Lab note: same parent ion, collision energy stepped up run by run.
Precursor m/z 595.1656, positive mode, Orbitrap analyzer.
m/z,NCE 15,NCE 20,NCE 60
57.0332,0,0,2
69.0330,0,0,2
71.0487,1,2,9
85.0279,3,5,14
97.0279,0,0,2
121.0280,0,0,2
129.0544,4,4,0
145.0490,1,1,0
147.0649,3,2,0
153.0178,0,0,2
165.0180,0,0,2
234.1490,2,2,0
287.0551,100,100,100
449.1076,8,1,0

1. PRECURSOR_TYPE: [M+H]+
2. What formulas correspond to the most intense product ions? 287.0551 C15H11O6+; 85.0279 C4H5O2+
3. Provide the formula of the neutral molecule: C27H30O15
4. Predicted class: Phenylpropanoids and polyketides > Flavonoids > Flavonoid glycosides
5. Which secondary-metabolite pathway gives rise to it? Shikimates and Phenylpropanoids > Flavonoids > Flavonols
6. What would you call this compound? Kaempferol-3-glucorhamnoside
7. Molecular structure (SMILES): CC1OC(OC2C(Oc3c(-c4ccc(O)cc4)oc4cc(O)cc(O)c4c3=O)OC(CO)C(O)C2O)C(O)C(O)C1O
